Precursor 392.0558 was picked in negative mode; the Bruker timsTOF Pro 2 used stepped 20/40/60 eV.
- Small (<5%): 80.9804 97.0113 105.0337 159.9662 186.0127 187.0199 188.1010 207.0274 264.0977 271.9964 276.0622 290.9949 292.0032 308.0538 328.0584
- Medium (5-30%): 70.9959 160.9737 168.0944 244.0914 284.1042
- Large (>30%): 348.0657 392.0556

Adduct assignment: [M-H]-
Any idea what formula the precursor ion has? C14H16F2N3O4S2-
What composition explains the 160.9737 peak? C5H5O2S2-
Predicted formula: C14H17F2N3O4S2
Putative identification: 5-{[3-(difluoromethyl)-1-(2-methylpropyl)-1H-pyrazol-4-yl]sulfamoyl}-3-methylthiophene-2-carboxylic acid
2D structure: Cc1cc(S(=O)(=O)Nc2cn(CC(C)C)nc2C(F)F)sc1C(=O)O
